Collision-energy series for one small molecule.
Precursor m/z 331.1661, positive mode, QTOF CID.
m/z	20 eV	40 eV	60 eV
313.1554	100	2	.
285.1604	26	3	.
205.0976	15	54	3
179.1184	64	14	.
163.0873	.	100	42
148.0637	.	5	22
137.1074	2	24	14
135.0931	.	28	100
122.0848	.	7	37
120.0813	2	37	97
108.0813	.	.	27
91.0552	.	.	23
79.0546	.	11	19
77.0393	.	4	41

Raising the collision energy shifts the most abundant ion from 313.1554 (C18H21N2O3+) to 135.0931 (C8H11N2+).
adduct	[M+H]+
formula	C18H22N2O4
smiles	CC(=O)Nc1c(C)ccc(NC(=O)C2CC=CCC2C(=O)O)c1C
name	6-[(3-acetamido-2,4-dimethylphenyl)carbamoyl]cyclohex-3-ene-1-carboxylic acid
